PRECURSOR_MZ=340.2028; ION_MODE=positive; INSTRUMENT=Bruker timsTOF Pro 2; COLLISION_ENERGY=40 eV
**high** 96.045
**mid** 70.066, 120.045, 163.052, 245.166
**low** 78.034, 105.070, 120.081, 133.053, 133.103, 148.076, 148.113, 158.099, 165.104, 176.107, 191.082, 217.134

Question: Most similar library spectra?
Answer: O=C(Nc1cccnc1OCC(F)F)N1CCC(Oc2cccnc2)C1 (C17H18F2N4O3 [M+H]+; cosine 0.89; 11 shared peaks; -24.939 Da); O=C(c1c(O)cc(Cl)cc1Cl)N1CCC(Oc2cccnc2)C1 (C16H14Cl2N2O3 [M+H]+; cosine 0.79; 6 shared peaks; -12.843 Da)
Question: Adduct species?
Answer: [M+H]+
Question: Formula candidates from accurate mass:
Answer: C20H25N3O2 (+2.5 ppm), C12H29N5O4S (+4.4 ppm), C18H24F3N3 (+9.7 ppm); 29 CHNOPSFCl formulas within 10 ppm
Question: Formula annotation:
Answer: C20H25N3O2
Question: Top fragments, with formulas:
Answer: 245.166 C15H21N2O+; 191.082 C10H11N2O2+; 163.052 C8H7N2O2+; 158.099 C11H12N+; 148.076 C9H10NO+; 120.045 C7H6NO+; 96.045 C5H6NO+; 70.066 C4H8N+
Question: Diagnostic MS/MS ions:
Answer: 70.066 = pyrrolinium (proline/pyrrolidine immonium)
Question: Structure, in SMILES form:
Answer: CCc1cccc(CC)c1NC(=O)N1CCC(Oc2cccnc2)C1
Question: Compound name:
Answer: N-(2,6-diethylphenyl)-3-(pyridin-3-yloxy)pyrrolidine-1-carboxamide
